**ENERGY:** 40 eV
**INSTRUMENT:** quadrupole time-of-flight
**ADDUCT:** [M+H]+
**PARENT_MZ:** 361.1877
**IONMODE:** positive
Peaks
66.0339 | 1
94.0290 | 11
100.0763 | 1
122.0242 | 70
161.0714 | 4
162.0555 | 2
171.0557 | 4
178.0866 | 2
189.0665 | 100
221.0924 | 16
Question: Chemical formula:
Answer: C18H24N4O4
Question: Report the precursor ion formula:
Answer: C18H25N4O4+
Question: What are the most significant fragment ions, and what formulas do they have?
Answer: 221.0924 C11H13N2O3+, 189.0665 C10H9N2O2+, 171.0557 C10H7N2O+, 161.0714 C9H9N2O+, 122.0242 C6H4NO2+, 94.0290 C5H4NO+
Question: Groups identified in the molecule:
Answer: amide, methoxy, pyridine, pyrrolidine
Question: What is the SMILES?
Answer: C(C)C(C)Oc1cc(C(=O)N2CC(OC)CC2c2nnc(C)o2)ccn1
